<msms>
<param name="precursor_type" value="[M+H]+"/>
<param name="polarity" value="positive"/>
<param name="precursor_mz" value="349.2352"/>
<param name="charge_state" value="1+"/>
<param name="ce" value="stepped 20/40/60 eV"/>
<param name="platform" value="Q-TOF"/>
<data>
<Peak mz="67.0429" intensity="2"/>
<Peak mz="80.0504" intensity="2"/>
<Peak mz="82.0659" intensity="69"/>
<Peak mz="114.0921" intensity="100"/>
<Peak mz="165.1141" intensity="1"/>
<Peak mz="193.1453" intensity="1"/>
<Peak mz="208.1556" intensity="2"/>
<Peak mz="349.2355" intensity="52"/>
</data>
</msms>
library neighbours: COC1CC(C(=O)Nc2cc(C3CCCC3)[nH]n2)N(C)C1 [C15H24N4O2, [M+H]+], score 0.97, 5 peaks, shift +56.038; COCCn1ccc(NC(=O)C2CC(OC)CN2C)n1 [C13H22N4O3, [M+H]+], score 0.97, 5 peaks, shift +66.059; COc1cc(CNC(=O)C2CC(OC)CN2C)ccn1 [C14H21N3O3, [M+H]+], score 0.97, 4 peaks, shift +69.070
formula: C17H28N6O2
smiles: COC1CC(C(=O)N2CCN(c3ccnc(N(C)C)n3)CC2)N(C)C1
